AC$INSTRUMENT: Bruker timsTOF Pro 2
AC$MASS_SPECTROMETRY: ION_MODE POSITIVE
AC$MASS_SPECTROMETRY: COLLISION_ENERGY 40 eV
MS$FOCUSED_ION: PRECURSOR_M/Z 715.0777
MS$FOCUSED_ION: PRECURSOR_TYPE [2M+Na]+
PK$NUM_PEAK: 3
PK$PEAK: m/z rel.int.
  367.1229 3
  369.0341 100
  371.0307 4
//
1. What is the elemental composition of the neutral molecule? C13H10ClF3N4O2
